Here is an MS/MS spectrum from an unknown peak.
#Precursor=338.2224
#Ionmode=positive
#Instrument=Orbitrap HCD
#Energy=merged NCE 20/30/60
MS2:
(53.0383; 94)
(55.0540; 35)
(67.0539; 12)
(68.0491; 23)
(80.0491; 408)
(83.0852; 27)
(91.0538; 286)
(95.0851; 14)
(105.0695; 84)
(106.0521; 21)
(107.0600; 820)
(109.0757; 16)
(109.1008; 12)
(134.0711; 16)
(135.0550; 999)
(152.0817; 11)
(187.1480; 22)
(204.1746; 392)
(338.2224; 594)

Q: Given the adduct [M+H]+, what is the neutral mass? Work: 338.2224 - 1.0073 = 337.2151 Da.
7 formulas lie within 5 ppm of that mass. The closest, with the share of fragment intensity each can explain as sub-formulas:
C11H25F2N9O +0.3 ppm, 33%
C21H27N3O -0.9 ppm, 100%
C13H29ClFN7 -1.7 ppm, 50%
C14H24FN9 +3.7 ppm, 69%
C18H28FN3O2 -4.2 ppm, 100%
Rather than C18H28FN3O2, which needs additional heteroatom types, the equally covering C21H27N3O is selected (-0.9 ppm, RDBE 10).
So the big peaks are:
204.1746 C14H22N+, loss of C7H6N2O
135.0550 C7H7N2O+, loss of C14H21N
107.0600 C6H7N2+, loss of C15H21NO
91.0538 C7H7+, loss of C14H21N3O; benzyl/tropylium
80.0491 C5H6N+, loss of C16H22N2O
Our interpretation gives rac-(1R,2R)-N-[(1-benzylcyclohexyl)methyl]-2-(1H-imidazol-4-yl)cyclopropane-1-carboxamide (C21H27N3O): O=C(NCC1(Cc2ccccc2)CCCCC1)C1CC1c1c[nH]cn1
Positional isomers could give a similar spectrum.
